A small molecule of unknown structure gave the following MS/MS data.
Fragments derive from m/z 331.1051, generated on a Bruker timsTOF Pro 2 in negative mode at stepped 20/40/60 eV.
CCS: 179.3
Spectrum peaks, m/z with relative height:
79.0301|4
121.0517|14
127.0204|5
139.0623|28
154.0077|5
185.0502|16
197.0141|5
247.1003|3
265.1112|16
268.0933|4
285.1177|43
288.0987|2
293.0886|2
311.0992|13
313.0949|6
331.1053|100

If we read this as [M-H]-, the neutral should be 331.1051 + 1.0073 = 332.1124 Da.
10 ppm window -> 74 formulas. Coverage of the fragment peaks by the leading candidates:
C14H22FN2O2PS 0.0 ppm, 46%
C15H22ClFN2OS -0.5 ppm, 41%
C13H18F2N4O2S +1.6 ppm, 60%
C15H24O4S2 +2.3 ppm, 47%
C11H20F3N2O4P +3.3 ppm, 37%
m/z 311.0992 fits C13H18F2N4O2S (as C13H16FN4O2S-) and rules out C15H24O4S2.
Consensus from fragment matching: C13H18F2N4O2S (+1.6 ppm error, RDBE 6).
Annotated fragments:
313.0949 C13H15F2N4OS-, loss of water (H2O)
311.0992 C13H16FN4O2S-, loss of hydrogen fluoride (FH)
285.1177 C12H15F2N4O2-, loss of CH2S
265.1112 C12H14FN4O2-, loss of CH3FS
185.0502 C6H9N4OS-, loss of C7H8F2O
139.0623 C5H7N4O-, loss of C8H10F2OS
121.0517 C5H5N4-, loss of C8H12F2O2S
Each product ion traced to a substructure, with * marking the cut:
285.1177 *c1nn(C)c(NC(=O)C2CCCC(F)(F)C2)c1C(N)=O
185.0502 *Nc1c(C(N)=O)c(SC)nn1C
139.0623 *Nc1c(C(N)=O)c(*)nn1C
Compound: C1CCC(F)(F)CC1C(=O)Nc1c(C(N)=O)c(SC)nn1C; Formula: C13H18F2N4O2S
